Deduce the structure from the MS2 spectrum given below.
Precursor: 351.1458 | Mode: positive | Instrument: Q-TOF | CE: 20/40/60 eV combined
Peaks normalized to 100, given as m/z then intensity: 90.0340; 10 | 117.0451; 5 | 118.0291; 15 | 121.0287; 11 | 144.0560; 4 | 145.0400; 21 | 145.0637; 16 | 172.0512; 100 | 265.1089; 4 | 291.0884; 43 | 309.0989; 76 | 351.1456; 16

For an [M+H]+ ion, the uncharged species has mass 351.1458 - 1.0073 = 350.1385 Da.
How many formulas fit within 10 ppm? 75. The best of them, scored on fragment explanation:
C19H18N4O3 +1.8 ppm, 100%
C14H19ClN8O +4.3 ppm, 97%
C13H19N8O2P +4.8 ppm, 100%
Rather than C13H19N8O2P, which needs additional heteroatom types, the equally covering C19H18N4O3 is selected (+1.8 ppm, RDBE 13).
Key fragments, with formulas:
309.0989 C16H13N4O3+, loss of propene (C3H6)
291.0884 C16H11N4O2+, loss of C3H8O
172.0512 C9H6N3O+, loss of C10H13NO2
145.0637 C10H9O+, loss of C9H10N4O2
121.0287 C7H5O2+, loss of C12H14N4O
118.0291 C7H4NO+, loss of C12H15N3O2
90.0340 C6H4N+, loss of C13H15N3O3
Substructure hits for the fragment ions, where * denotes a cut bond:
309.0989 *OC(=O)c1ccc(NC(=O)c2ccc(-n3cncn3)cc2)cc1
291.0884 *C(=O)c1ccc(NC(=O)c2ccc(-n3cncn3)cc2)cc1
172.0512 *C(=O)c1ccc(-n2cncn2)cc1
121.0287 *OC(=O)c1ccc(*)cc1
Final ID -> c1cc(-n2cncn2)ccc1C(=O)Nc1ccc(C(=O)OC(C)C)cc1 | C19H18N4O3
